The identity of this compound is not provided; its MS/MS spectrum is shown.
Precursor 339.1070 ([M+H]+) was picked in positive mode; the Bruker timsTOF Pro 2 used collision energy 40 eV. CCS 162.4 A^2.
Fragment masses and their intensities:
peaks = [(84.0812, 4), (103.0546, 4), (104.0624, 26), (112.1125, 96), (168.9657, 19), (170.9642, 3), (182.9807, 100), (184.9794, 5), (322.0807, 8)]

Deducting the [M+H]+ adduct from the precursor gives 339.1070 - 1.0073 = 338.0997 Da.
The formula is C16H23BrN2O (+1.0 ppm, RDBE 6).
Product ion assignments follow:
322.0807 C16H21BrNO+, loss of ammonia (H3N)
182.9807 C8H8Br+, loss of C8H16N2O
168.9657 C7H6Br+, loss of C9H18N2O
112.1125 C7H14N+, loss of C9H10BrNO
104.0624 C8H8+, loss of C8H16BrN2O
Likely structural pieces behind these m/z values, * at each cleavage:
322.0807 *C(C)C1CCCN(C(=O)CCc2ccccc2Br)C1
182.9807 *CCc1ccccc1Br
168.9657 *Cc1ccccc1Br
104.0624 *CCc1ccccc1*
Spectrum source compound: CC(N)C1CCCN(C(=O)CCc2ccccc2Br)C1, C16H23BrN2O.
The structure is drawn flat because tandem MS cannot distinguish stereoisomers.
